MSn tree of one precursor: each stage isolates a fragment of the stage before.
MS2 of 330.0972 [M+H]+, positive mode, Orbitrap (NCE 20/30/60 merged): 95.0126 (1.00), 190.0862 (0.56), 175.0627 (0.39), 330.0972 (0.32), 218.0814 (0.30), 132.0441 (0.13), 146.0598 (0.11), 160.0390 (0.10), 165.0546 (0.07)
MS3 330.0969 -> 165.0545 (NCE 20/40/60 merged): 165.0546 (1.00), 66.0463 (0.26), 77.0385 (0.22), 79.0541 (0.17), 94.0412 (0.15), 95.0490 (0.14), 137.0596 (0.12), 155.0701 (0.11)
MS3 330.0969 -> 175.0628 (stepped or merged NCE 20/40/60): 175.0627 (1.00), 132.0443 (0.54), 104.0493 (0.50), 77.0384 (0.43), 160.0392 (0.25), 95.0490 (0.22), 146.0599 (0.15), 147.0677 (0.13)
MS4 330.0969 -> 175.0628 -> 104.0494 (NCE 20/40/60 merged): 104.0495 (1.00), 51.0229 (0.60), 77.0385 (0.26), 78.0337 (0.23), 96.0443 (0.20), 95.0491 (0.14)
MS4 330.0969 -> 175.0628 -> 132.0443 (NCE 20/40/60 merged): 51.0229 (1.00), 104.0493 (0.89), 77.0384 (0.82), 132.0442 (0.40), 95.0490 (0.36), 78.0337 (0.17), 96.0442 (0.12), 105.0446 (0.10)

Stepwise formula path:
C17H16NO6+ -(C7H7O4)-> C10H9NO2+ -(C2H3O)-> C8H6NO+
Formula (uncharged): C17H15NO6. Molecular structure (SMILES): COc1ccc(-c2cc(COC(=O)c3ccco3)no2)cc1OC.
